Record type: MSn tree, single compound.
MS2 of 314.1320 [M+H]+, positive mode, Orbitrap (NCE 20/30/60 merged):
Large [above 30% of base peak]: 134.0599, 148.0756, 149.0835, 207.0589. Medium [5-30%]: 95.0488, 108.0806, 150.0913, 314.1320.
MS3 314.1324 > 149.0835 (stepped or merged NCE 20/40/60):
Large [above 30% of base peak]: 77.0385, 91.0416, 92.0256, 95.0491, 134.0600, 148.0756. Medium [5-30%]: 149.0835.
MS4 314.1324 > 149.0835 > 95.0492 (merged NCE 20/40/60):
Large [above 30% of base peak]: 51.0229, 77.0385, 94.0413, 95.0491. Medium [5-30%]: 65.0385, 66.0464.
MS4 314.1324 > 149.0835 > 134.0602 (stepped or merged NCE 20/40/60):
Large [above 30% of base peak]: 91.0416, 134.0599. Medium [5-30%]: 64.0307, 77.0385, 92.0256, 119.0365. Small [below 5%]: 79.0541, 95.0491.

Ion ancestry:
C17H20N3OS+ -(C8H9N2S)-> C9H11NO+ -(C3H4N)-> C6H7O+
C17H20N3OS+ -(C8H9N2S)-> C9H11NO+ -(CH3)-> C8H8NO+
1. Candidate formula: C17H19N3OS
2. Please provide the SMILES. COc1ccc(C(C)=NNC(=S)Nc2cccc(C)c2)cc1
3. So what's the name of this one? (2E)-2-[1-(4-methoxyphenyl)ethylidene]-N-(3-methylphenyl)hydrazinecarbothioamide
